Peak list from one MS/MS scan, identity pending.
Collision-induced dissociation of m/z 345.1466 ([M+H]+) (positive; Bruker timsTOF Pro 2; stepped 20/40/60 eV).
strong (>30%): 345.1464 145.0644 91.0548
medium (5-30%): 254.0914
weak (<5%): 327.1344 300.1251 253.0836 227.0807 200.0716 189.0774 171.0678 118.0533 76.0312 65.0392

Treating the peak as [M+H]+ leaves a neutral of 345.1466 - 1.0073 = 344.1393 Da.
69 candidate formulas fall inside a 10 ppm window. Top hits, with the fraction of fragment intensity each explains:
C16H17FN6O2 -1.1 ppm, 100%
C19H16N6O +2.2 ppm, 100%
C17H21N4O2P -2.6 ppm, 100%
Coverage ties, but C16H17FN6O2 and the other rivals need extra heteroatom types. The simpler C19H16N6O is right (+2.2 ppm; RDBE 15).
Can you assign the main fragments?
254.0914 C12H10N6O+, loss of C7H7
253.0836 C12H9N6O+, loss of toluene (C7H8)
91.0548 C7H7+, loss of C12H10N6O; benzyl/tropylium
Interpreted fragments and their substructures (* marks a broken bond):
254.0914 *n1ccc(NC(=O)c2ccc(-n3cnnc3)cc2)n1
253.0836 *n1ccc(NC(=O)c2ccc(-n3cnnc3)cc2)n1
91.0548 *Cc1ccccc1
Identification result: N-(1-benzyl-1H-pyrazol-3-yl)-4-(4H-1,2,4-triazol-4-yl)benzamide (C19H16N6O) with SMILES O=C(Nc1ccn(Cc2ccccc2)n1)c1ccc(-n2cnnc2)cc1.
Isomeric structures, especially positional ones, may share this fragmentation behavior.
